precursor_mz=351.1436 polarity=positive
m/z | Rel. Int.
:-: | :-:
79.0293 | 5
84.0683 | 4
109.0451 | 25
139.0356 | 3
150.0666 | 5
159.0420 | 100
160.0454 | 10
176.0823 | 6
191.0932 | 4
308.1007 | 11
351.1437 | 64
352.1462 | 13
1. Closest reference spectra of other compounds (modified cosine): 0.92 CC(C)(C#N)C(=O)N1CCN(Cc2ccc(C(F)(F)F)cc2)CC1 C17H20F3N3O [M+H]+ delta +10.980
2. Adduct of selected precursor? [M+H]+
3. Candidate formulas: C19H21ClF2N2 (+0.5 ppm), C14H26F4OS2 (+0.6 ppm), C17H17F3N4O (+2.5 ppm), C16H22ClF3N2O (-2.7 ppm), C15H27Cl2F3O (-7.9 ppm); 72 CHNOPSFCl formulas within 10 ppm
4. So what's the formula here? C17H17F3N4O
5. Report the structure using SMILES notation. O=C(c1cnccn1)N1CCN(Cc2ccc(C(F)(F)F)cc2)CC1
6. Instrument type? Bruker timsTOF Pro 2
7. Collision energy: stepped 20/40/60 eV
8. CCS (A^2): 184.9
